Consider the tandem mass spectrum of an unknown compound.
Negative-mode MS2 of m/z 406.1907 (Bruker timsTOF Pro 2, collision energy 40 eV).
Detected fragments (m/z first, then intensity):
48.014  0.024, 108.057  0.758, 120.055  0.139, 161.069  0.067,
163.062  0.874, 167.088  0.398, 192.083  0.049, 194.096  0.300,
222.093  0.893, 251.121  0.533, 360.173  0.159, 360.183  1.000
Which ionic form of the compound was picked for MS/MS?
[M+HCOO]-
What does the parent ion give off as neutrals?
CH2O2 (formic acid from the adduct) to 360.183
Which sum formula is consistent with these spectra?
C21H23N5O
Substructure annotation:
urea, benzene ring
What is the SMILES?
Cc1cccc(-c2cccc(CNC(=O)NCc3nnc4n3CCC4)c2)c1
